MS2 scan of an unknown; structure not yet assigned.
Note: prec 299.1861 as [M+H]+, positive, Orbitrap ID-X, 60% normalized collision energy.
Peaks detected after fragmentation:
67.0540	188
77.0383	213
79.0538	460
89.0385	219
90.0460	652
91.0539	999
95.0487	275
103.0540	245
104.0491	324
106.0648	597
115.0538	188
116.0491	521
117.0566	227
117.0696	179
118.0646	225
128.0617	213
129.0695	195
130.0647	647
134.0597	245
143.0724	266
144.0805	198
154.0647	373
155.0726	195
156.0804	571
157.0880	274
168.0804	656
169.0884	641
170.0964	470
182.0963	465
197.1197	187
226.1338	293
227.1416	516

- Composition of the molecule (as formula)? C17H22N4O
- Proposed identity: N-{[3-(4-cyclopentyl-1H-1,2,3-triazol-1-yl)phenyl]methyl}propanamide
- Inferred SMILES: CCC(=O)NCc1cccc(-n2cc(C3CCCC3)nn2)c1
